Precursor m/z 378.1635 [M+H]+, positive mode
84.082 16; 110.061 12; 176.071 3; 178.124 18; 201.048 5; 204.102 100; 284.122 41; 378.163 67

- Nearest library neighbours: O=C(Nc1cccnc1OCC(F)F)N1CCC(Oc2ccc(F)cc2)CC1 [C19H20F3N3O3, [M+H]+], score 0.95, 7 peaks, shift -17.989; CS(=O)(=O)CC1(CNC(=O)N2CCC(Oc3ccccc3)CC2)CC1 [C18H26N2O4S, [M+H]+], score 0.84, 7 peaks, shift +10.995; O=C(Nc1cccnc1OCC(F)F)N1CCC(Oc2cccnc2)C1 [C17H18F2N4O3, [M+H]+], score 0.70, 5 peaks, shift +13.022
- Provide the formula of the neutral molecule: C19H21F2N3O3
- Structural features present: urea, benzene ring, pyridine, piperidine
- What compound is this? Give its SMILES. C(F)(F)COc1ncccc1NC(=O)N1CCC(Oc2ccccc2)CC1
- Instrument: Bruker timsTOF Pro 2
- Which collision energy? 20 eV
- Collision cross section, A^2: 189.6
